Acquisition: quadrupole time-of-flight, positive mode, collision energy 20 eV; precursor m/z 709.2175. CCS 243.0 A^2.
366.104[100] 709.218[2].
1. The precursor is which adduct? [2M+Na]+
2. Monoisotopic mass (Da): 343.1144
3. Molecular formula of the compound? C15H16F3N3O3
4. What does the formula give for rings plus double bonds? 8
